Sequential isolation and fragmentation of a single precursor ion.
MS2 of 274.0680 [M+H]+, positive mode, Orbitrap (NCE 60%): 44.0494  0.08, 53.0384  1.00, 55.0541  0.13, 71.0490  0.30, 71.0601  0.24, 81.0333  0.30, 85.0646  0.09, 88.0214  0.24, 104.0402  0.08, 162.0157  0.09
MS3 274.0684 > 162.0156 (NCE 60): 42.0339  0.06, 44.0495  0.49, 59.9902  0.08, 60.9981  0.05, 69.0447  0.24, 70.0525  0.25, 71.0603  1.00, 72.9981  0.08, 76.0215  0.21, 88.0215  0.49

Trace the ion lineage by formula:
C10H16N3O2S2+ -(C6H8O2)-> C4H8N3S2+
1. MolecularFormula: C10H15N3O2S2
2. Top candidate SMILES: COC(=O)C(Sc1nnc(N(C)C)s1)C1CC1
